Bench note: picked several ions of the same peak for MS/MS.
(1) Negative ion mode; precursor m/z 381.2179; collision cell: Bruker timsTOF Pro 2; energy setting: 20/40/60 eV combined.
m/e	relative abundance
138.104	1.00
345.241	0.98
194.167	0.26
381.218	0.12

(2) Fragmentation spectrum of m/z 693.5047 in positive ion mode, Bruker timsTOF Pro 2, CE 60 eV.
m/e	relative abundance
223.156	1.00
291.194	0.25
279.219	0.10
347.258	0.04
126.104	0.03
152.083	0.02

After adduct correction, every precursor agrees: 346.2485 from 381.2179 as [M+Cl]-; 346.2487 from 693.5047 as [2M+H]+.
FORMULA: C18H30N6O
FRAGMENTS: from the [M+Cl]- precursor, 345.241 C18H29N6O-; 194.167 C11H20N3-; 138.104 C7H12N3-
SMILES: CC(C)(C)c1cc(NC(=O)NCCCn2ccnc2)n(C(C)(C)C)n1
